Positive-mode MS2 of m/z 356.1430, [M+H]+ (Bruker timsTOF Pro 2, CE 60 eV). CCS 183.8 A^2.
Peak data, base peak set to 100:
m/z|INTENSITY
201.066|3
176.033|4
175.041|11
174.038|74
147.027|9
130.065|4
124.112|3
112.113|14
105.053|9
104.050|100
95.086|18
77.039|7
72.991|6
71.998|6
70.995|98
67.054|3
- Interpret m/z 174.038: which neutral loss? C9H14N2O2
- Elemental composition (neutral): C19H21N3O2S
- Structure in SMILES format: CC1CCCCC12NC(=O)N(Cc1csc(-c3ccccc3)n1)C2=O
